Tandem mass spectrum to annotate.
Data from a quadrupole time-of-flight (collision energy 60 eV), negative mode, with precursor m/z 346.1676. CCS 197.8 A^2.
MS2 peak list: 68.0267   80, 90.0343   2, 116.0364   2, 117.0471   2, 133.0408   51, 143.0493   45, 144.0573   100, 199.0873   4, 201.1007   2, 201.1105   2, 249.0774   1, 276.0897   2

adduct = [M-H]-
formula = C20H21N5O
name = N-[3-(cyclopentylamino)phenyl]-4-(1H-1,2,4-triazol-1-yl)benzamide
smiles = O=C(Nc1cccc(NC2CCCC2)c1)c1ccc(-n2cncn2)cc1
